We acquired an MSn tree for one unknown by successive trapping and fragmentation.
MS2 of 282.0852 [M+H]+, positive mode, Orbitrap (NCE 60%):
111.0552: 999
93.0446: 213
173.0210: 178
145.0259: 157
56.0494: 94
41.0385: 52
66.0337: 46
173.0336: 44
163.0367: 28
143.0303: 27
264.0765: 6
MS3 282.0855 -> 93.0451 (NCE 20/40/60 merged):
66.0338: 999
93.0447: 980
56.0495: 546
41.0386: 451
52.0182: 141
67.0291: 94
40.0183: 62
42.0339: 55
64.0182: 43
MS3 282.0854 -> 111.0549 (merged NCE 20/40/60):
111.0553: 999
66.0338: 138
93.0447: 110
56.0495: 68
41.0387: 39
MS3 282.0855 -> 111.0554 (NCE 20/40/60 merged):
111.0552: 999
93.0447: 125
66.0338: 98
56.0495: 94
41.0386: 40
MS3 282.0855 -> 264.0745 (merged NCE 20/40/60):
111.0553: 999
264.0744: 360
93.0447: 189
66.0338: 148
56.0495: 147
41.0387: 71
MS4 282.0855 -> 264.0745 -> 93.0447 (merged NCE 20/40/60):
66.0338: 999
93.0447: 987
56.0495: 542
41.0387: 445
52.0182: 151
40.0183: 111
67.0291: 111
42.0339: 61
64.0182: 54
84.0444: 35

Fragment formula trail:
C13H11F3N3O+ -(C8H6F3NO)-> C5H5N2+
C13H11F3N3O+ -(H2O)-> C13H9F3N3+ -(C8H4F3N)-> C5H5N2+
{"formula": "C13H10F3N3O", "class": "Benzene and substituted derivatives / Trifluoromethylbenzenes", "name": "TFAP", "smiles": "Nc1ccc(NC(=O)c2ccc(C(F)(F)F)cc2)nc1"}
